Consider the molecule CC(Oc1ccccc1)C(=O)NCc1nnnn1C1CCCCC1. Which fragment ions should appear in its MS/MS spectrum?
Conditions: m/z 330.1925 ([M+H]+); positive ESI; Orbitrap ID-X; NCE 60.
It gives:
{"masses": [55.054, 56.049, 91.054, 93.069, 95.049, 100.061, 105.044, 121.064], "heights": [12, 5, 6, 32, 17, 16, 8, 100]}
